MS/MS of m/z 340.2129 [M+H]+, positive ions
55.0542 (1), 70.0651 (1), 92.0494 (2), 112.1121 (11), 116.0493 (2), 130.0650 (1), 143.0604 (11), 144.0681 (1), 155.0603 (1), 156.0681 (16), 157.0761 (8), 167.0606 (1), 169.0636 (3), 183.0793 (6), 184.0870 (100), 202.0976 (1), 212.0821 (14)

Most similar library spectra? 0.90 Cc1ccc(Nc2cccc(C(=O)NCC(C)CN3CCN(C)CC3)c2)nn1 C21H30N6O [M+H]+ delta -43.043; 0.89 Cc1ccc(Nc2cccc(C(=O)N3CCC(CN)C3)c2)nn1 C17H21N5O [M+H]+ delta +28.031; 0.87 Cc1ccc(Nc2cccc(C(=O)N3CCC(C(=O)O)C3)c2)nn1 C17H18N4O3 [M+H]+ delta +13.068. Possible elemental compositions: C19H33NS2 (+0.5 ppm), C19H25N5O (-0.8 ppm), C11H29N7O3S (+1.1 ppm), C14H25F4N5 (+3.0 ppm), C18H29NO5 (+3.1 ppm); 10 CHNOPSFCl formulas within 5 ppm. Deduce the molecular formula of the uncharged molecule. C19H25N5O. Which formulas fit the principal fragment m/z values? 212.0821 C12H10N3O+, 184.0870 C11H10N3+, 156.0681 C10H8N2+. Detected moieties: amide; secondary amine; aniline nitrogen; benzene ring; piperidine. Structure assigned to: N-[(4-methylpiperidin-4-yl)methyl]-3-[(6-methylpyridazin-3-yl)amino]benzamide. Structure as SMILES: N(c1cccc(C(=O)NCC2(C)CCNCC2)c1)c1ccc(C)nn1. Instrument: Orbitrap ID-X. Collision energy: NCE 60%.
